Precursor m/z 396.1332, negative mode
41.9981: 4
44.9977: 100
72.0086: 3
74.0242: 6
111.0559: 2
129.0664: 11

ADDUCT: [M+HCOO]-
NEUTRAL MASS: 351.1350
CANDIDATE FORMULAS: C17H22ClN3O3 (+0.1 ppm), C9H24Cl2FN7O2 (-0.7 ppm), C15H26FNO3S2 (+3.4 ppm), C12H22ClF4N3O2 (+3.8 ppm), C9H20F3N5O6 (-4.5 ppm); 30 CHNOPSFCl formulas within 5 ppm
FORMULA: C17H22ClN3O3
DIAGNOSTIC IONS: 41.9981 = cyanate
RDBE: 8
SMILES: NC(=O)C1CN(C(=O)NCC2(c3ccc(Cl)cc3)CCC2)CCO1
INSTRUMENT: Orbitrap ID-X
COLLISION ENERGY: NCE 60
